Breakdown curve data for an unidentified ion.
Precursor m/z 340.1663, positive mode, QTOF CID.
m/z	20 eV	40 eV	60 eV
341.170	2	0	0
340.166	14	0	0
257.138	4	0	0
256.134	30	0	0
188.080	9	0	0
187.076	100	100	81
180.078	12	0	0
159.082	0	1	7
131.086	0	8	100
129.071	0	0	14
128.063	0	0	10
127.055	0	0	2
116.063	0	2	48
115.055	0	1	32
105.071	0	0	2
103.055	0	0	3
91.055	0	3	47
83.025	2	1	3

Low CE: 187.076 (C12H11O2+) most intense. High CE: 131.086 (C10H11+) most intense.
{"adduct": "[M+H]+", "fragments": "256.134 C16H18NO2+, 187.076 C12H11O2+, 180.078 C8H10N3O2+, 131.086 C10H11+, 129.071 C10H9+, 116.063 C9H8+, 115.055 C9H7+", "formula": "C19H21N3O3", "smiles": "Cc1noc(C2CCCN2C(=O)c2oc3c(C)ccc(C)c3c2C)n1", "name": "3-methyl-5-[1-(3,4,7-trimethyl-1-benzofuran-2-carbonyl)pyrrolidin-2-yl]-1,2,4-oxadiazole"}
